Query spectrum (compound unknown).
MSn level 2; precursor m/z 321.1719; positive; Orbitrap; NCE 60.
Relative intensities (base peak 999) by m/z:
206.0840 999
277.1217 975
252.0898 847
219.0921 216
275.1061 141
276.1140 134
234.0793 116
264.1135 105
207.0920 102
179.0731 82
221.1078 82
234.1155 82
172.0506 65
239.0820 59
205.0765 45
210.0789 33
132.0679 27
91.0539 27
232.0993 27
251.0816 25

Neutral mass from [M+H]+: 321.1719 - 1.0073 = 320.1646 Da.
Even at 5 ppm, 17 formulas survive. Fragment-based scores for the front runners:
C19H20N4O +2.8 ppm, 78%
C11H21F5N4O +3.3 ppm, 72%
C11H24N6O3S +4.9 ppm, 76%
The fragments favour C19H20N4O (+2.8 ppm; RDBE 12).
Working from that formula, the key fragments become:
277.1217 C17H15N3O+, loss of C2H6N
276.1140 C17H14N3O+, loss of dimethylamine or ethylamine (C2H7N)
275.1061 C17H13N3O+, loss of C2H8N
264.1135 C16H14N3O+, loss of C3H7N
234.0793 C15H10N2O+, loss of C4H11N2
221.1078 C15H13N2+, loss of C4H8N2O
219.0921 C15H11N2+, loss of C4H10N2O
207.0920 C14H11N2+, loss of C5H10N2O
206.0840 C14H10N2+, loss of C5H11N2O
Matched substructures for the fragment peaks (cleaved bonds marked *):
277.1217 *Cc1ccc(-c2nc3cccc4c3n2CCNC4=O)cc1
276.1140 *Cc1ccc(-c2nc3cccc4c3n2CCNC4=O)cc1
275.1061 *Cc1ccc(-c2nc3cccc4c3n2CCNC4=O)cc1
264.1135 *c1ccc(-c2nc3cccc4c3n2CCNC4=O)cc1
Name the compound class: Benzimidazoles / Phenylbenzimidazoles
Answer: C19H20N4O, CN(C)Cc1ccc(-c2nc3cccc4c3n2CCNC4=O)cc1
